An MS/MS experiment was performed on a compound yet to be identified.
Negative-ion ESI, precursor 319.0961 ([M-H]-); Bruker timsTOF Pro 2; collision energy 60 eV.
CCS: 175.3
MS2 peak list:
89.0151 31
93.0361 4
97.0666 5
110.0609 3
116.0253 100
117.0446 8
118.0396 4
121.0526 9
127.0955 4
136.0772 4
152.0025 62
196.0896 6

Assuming [M-H]-, subtracting the adduct gives 319.0961 + 1.0073 = 320.1034 Da for the neutral.
67 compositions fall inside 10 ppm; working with C15H17ClN4O2 (-2.0 ppm; RDBE 9).
What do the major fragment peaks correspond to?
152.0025 C6H3ClN3-, loss of C9H13NO2
136.0772 C8H10NO-, loss of C7H6ClN3O
118.0396 C6H4N3-, loss of C9H12ClNO2
117.0446 C7H5N2-, loss of C8H11ClN2O2
116.0253 C6H2N3-, loss of C9H14ClNO2
110.0609 C6H8NO-, loss of C9H8ClN3O
97.0666 C6H9O-, loss of C9H7ClN4O
93.0361 C6H5O-, loss of C9H11ClN4O
89.0151 C5HN2-, loss of C10H15ClN2O2
Fragment-to-structure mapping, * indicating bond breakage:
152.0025 *N(*)c1nccc(C#N)c1Cl
Verdict: (3aR,7aR)-2-(3-chloro-4-cyanopyridin-2-yl)-N-methyl-octahydropyrano[3,4-c]pyrrole-7a-carboxamide, formula C15H17ClN4O2, SMILES CNC(=O)C12CCOCC1CN(c1nccc(C#N)c1Cl)C2.
